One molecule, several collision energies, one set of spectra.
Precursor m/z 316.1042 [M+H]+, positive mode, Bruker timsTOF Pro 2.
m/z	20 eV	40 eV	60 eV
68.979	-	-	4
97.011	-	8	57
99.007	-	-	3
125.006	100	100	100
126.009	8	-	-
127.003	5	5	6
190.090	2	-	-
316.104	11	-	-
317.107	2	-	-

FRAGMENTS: 125.006 C6H5OS+, 97.011 C5H5S+
FORMULA: C14H21NO3S2
SMILES: Cc1cscc1C(=O)N(C)C1CCCCC1S(C)(=O)=O
NAME: N-(2-methanesulfonylcyclohexyl)-N,4-dimethylthiophene-3-carboxamide
